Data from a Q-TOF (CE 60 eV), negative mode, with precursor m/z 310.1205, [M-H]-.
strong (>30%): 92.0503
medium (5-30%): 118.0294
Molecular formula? C17H17N3O3
Propose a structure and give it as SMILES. CNC(=O)c1ccc(NC(=O)c2ccc(NC(C)=O)cc2)cc1
